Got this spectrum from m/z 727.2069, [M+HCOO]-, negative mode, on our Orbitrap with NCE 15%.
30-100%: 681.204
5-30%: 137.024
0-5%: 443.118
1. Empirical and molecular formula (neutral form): C31H38O17
2. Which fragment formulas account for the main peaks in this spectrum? 681.204 C31H37O17-, 443.118 C19H23O12-, 137.024 C7H5O3-
3. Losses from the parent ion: CH2O2 (formic acid from the adduct) to 681.204
4. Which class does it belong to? Phenylpropanoids and polyketides > Cinnamic acids and derivatives > Hydroxycinnamic acids and derivatives
5. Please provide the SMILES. COc1cc(C=CC(=O)OC2C(O)C(CO)OC2(CO)OC2OC(COC(=O)c3ccc(O)cc3)C(O)C(O)C2O)cc(OC)c1OC
6. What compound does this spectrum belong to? Tenuifoliside A
